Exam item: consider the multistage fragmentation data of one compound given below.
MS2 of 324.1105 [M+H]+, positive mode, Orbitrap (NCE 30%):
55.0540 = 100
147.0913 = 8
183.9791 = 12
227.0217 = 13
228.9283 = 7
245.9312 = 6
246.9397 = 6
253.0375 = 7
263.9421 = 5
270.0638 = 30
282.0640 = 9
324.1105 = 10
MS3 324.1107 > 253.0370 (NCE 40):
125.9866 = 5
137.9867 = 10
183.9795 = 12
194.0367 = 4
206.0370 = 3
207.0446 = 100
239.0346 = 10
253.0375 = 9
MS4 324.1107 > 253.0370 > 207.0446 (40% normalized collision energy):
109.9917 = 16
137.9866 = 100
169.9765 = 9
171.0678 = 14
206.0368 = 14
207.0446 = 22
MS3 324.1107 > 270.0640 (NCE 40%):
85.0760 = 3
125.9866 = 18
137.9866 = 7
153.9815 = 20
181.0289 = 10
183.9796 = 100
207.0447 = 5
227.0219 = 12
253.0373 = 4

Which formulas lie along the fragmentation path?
C15H19ClN3O3+ -(C4H9N)-> C11H10ClN2O3+ -(NO2)-> C11H10ClNO+
C15H19ClN3O3+ -(C4H6)-> C11H13ClN3O3+
{"formula": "C15H18ClN3O3", "smiles": "C1CN(CC2CC2)CCN1C(=O)c1ccc([N+](=O)[O-])cc1Cl"}
